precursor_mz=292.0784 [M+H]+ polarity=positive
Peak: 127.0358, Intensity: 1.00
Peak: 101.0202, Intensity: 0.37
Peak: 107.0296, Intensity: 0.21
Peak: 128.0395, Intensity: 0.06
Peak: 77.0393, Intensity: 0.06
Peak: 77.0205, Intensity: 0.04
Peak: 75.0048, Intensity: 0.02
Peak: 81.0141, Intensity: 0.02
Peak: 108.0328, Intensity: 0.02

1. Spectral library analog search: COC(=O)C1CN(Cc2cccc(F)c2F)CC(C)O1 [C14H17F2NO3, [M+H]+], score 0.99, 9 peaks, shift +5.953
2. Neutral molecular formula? C15H11F2NO3
3. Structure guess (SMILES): O=C1COc2cccc(OCc3ccc(F)c(F)c3)c2N1
4. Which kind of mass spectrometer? Bruker timsTOF Pro 2
5. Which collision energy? 60 eV
6. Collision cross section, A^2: 225.8
